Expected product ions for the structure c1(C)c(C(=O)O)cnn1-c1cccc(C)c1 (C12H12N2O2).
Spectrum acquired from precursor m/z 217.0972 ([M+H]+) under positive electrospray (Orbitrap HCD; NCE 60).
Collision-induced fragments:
mz 65.0385; rel 0.29
mz 79.0541; rel 0.08; id C6H7+
mz 91.0542; rel 1.00; id C7H7+
mz 103.0542; rel 0.10
mz 105.0699; rel 0.12
mz 109.0648; rel 0.18
mz 117.0573; rel 0.42
mz 130.0652; rel 0.45
mz 131.0730; rel 0.48
mz 132.0808; rel 0.17
mz 133.0762; rel 0.06
mz 144.0809; rel 0.11
mz 155.0605; rel 0.11; id C10H7N2+
mz 156.0682; rel 0.09; id C10H8N2+
mz 157.0761; rel 0.07; id C10H9N2+
mz 158.0840; rel 0.07; id C10H10N2+
